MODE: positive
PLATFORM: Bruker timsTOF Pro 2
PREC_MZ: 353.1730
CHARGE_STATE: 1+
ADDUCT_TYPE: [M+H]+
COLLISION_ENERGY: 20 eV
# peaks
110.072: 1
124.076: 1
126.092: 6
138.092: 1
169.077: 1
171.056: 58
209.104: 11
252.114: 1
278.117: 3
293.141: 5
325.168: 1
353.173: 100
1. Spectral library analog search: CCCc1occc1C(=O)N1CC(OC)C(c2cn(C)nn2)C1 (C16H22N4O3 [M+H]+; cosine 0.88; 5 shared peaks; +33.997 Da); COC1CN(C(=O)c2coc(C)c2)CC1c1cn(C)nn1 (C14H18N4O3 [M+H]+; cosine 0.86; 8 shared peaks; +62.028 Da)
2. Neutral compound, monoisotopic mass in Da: 352.1648
3. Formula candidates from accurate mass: C18H20N6O2 (+2.7 ppm), C10H25ClN10S (-4.4 ppm), C19H25FO5 (-8.2 ppm), C16H19F3N6 (+9.6 ppm); 56 CHNOPSFCl formulas within 10 ppm
4. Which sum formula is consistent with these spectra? C18H20N6O2
5. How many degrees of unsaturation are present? 12
6. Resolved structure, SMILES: COC1CN(C(=O)c2ccnn2-c2ccccc2)CC1c1cn(C)nn1
